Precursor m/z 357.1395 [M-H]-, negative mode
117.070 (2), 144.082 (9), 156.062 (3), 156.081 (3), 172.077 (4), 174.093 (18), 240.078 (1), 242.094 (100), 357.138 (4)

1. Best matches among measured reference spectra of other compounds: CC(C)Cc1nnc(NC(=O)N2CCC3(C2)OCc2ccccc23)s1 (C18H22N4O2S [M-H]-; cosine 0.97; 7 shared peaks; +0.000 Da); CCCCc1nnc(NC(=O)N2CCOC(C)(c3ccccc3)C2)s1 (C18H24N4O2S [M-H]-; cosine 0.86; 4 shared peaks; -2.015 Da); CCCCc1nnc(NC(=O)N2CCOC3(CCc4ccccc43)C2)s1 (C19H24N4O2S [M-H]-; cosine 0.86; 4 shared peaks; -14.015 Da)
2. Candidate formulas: C18H22N4O2S (+1.2 ppm), C10H20F6N4O3 (+7.9 ppm), C14H23F4N2O2P (+9.6 ppm); 77 CHNOPSFCl formulas within 10 ppm
3. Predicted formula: C18H22N4O2S
4. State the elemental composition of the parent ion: C18H21N4O2S-
5. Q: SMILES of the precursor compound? CCCCc1nnc(NC(=O)N2CCC3(C2)OCc2ccccc23)s1
6. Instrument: Bruker timsTOF Pro 2
7. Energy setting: 40 eV
8. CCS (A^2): 271.3
